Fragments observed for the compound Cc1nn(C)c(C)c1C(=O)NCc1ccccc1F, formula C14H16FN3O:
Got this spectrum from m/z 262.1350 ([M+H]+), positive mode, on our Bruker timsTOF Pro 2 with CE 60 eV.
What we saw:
- 80.050 | 4 C5H6N+
- 83.029 | 51
- 89.039 | 5 C7H5+
- 95.061 | 4
- 109.045 | 100 C7H6F+
- 111.092 | 6 C6H11N2+
- 135.056 | 6 C7H7N2O+
- 137.072 | 3 C7H9N2O+
